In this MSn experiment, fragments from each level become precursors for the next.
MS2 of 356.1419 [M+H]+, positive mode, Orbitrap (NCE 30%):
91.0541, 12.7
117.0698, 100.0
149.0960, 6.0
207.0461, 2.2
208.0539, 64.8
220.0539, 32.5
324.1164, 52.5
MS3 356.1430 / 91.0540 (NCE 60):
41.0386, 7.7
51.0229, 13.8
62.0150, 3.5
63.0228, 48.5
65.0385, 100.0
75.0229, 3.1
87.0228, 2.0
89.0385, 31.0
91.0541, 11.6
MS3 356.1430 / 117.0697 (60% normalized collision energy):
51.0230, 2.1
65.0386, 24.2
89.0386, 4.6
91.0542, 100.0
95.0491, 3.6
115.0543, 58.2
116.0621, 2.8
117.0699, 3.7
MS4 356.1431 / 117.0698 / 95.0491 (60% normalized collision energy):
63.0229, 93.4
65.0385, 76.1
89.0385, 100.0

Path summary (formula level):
C19H22N3O2S+, minus C12H15N3O2S gives C7H7+
C19H22N3O2S+, minus C10H13N3O2S gives C9H9+
Top-ranked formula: C19H21N3O2S
Report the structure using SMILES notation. COc1ccc(-c2nc(SCC(Cc3ccccc3)OC)n[nH]2)cc1
